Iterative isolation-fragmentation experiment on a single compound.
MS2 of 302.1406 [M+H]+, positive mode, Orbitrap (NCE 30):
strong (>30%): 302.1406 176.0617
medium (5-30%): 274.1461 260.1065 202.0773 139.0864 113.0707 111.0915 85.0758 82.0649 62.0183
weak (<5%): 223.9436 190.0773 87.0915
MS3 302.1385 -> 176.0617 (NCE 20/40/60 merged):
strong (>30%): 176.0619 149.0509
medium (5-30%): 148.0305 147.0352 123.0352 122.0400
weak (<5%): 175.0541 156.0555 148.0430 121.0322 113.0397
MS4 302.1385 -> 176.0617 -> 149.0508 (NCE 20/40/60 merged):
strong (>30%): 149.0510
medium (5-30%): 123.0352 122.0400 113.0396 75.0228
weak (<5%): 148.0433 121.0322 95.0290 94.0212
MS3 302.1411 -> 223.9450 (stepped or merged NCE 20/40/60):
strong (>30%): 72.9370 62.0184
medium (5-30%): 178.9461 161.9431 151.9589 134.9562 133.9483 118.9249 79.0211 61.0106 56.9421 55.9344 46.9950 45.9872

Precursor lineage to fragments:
C15H17FN5O+ -(C6H10N2O)-> C9H7FN3+ -(CHN)-> C8H6FN2+
Formula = C15H16FN5O
Smiles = O=C1CN(C2CN(c3ncnc4ccc(F)cc34)C2)CCN1
